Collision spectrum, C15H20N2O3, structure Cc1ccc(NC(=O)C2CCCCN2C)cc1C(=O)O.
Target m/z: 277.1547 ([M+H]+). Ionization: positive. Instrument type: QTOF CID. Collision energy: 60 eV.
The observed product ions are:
70.066 (123, C4H8N+), 96.081 (48, C6H10N+), 98.097 (999, C6H12N+)
CCS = 166.4
